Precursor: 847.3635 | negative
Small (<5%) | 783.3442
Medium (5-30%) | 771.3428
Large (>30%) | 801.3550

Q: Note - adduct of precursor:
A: [M+HCOO]-
Q: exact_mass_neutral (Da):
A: 802.3650
Q: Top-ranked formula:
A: C40H50N8O10
Q: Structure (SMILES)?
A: CC(NC(=O)C(N)Cc1ccc(O)cc1)C(=O)NC(Cc1ccccc1)C(=O)NCC(=O)NC(Cc1ccc(O)cc1)C(=O)N1CCCC1C(=O)NC(CO)C(N)=O
Q: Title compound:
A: Dermorphin
Q: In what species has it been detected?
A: Agalychnis callidryas
Q: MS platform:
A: Orbitrap ID-X
Q: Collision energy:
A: NCE 15%
